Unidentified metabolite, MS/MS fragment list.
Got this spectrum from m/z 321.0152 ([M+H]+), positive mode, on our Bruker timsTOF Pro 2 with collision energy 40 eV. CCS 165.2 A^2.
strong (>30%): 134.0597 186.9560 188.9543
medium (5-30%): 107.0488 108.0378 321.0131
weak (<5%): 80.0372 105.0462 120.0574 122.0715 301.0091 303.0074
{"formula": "C13H10BrFN4", "smiles": "Fc1c(Br)cccc1CNc1cnc2[nH]ncc2c1"}
